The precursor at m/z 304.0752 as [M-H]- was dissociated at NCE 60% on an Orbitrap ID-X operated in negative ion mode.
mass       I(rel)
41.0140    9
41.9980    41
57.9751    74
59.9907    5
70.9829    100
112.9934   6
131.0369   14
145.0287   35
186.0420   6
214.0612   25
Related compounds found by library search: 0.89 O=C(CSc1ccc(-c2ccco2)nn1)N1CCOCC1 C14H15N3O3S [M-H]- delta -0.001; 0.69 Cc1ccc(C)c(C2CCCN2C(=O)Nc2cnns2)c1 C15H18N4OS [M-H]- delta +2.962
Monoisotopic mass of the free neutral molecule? 305.0834
Candidate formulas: C10H19F3NO2PS (-0.5 ppm), C11H19ClF3NOS (-1.1 ppm), C14H15N3O3S (-3.1 ppm); 26 CHNOPSFCl formulas within 5 ppm
What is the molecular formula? C14H15N3O3S
Fragment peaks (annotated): 214.0612 C11H8N3O2-, 186.0420 C10H6N2O2-, 41.9980 CNO-
Lost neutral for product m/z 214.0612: C3H6OS
Q: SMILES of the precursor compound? COc1ccc(Cc2n[nH]c(SCC(C)=O)nc2=O)cc1
